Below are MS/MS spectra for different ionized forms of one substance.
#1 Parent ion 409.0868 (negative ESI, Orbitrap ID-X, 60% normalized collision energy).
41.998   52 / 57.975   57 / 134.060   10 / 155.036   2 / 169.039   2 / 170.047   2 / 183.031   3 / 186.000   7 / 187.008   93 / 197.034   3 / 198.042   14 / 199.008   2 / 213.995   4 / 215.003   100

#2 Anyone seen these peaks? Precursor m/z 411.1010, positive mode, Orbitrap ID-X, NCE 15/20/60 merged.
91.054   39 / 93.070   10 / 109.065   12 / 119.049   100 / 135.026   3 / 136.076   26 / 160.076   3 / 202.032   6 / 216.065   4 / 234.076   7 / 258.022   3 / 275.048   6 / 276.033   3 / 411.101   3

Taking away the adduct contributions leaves 410.0941 from 409.0868 as [M-H]-, 410.0937 from 411.1010 as [M+H]+.
Formula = C21H18N2O5S
Fragments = from the [M+H]+ precursor, 136.076 C8H10NO+; 119.049 C8H7O+; 109.065 C7H9O+; 93.070 C7H9+; 91.054 C7H7+
Smiles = COc1ccc(-c2ccc(C(=O)O)o2)c(NC(=S)NC(=O)c2ccccc2C)c1
